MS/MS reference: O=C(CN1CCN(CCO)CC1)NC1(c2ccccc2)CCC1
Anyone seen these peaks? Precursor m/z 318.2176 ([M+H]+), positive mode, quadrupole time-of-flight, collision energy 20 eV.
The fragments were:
103.0551 4
131.0862 46
143.1185 23
188.1401 68
318.2182 100
CCS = 174.7
